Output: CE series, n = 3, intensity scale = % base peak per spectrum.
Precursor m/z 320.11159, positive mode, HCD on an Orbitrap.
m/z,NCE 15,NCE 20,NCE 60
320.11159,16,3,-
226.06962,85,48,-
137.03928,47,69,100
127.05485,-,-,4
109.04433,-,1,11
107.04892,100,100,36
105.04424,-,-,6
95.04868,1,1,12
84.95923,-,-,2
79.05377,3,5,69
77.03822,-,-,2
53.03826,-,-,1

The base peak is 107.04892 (C7H7O+) when the collision energy is low and 137.03928 (C8H6FO+) when it is high.
1. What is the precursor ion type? [M+H]+
2. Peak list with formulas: 226.06962 C11H13FNOS+; 137.03928 C8H6FO+; 109.04433 C7H6F+; 107.04892 C7H7O+; 95.04868 C6H7O+; 79.05377 C6H7+
3. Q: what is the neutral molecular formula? C17H18FNO2S
4. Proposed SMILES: Cc1ccc(C(=O)N2CCSC(c3ccco3)CC2)cc1F
